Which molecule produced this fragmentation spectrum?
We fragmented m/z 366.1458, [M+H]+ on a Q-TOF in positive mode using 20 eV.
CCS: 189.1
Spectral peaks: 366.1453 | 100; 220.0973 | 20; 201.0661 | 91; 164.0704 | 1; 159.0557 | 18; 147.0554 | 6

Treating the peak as [M+H]+ leaves a neutral of 366.1458 - 1.0073 = 365.1385 Da.
My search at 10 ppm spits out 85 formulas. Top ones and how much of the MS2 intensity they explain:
C17H20FN3O5 -0.5 ppm, 100%
C13H19N9O2S +0.8 ppm, 100%
C18H24NO5P -1.9 ppm, 100%
C20H19N3O4 +2.6 ppm, 100%
Fragment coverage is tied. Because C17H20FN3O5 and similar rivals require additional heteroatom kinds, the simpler C20H19N3O4 is chosen (+2.6 ppm; RDBE 13).
Product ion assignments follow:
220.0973 C12H14NO3+, loss of C8H6N2O
201.0661 C11H9N2O2+, loss of C9H11NO2
159.0557 C9H7N2O+, loss of C11H13NO3
147.0554 C8H7N2O+, loss of C12H13NO3
Substructure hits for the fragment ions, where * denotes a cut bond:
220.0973 *CCC(=O)Nc1ccc2c(c1)OCCCO2
201.0661 *C(=O)CCn1ncc(=O)c2ccccc21
159.0557 *Cn1ncc(=O)c2ccccc21
147.0554 *n1ncc(=O)c2ccccc21
Pretty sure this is O=C(CCn1ncc(=O)c2ccccc21)Nc1ccc2c(c1)OCCCO2 - formula checks out as C20H19N3O4.
